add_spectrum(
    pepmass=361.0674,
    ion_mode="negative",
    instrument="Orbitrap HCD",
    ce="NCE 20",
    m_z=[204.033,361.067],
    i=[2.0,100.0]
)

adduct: [M-H]-
neutral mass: 362.0746
candidate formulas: C17H13ClF2N4O (+0.2 ppm), C14H16F2N2O5S (-0.3 ppm), C10H21ClFN4O3PS (+0.6 ppm), C17H15FN2O4S (+2.8 ppm); 70 CHNOPSFCl formulas within 5 ppm
formula: C17H13ClF2N4O
smiles: Clc1ccc(-c2n[nH]c(CCNC(=O)c3cc(F)cc(F)c3)n2)cc1
